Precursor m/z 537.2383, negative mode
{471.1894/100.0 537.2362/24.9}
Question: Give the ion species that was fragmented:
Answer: [M-H]-
Question: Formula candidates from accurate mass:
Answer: C28H35ClN6O3 (-0.6 ppm), C31H36F2N2O2S (-1.8 ppm), C21H40F2O13 (+3.5 ppm); 184 CHNOPSFCl formulas within 5 ppm
Question: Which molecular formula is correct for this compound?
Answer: C28H35ClN6O3
Question: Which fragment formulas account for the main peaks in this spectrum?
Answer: 471.1894 C23H28ClN6O3-
Question: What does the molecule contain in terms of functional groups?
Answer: amide, methoxy, tertiary amine, aniline nitrogen, benzene ring, morpholine, pyrimidine
Question: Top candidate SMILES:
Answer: COc1c(Nc2ncc(Cl)c(NC3C4C=CC(C4)C3C(N)=O)n2)ccc2c1CCC(N1CCOCC1)CC2
Question: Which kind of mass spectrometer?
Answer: Orbitrap ID-X
Question: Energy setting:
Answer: NCE 20%
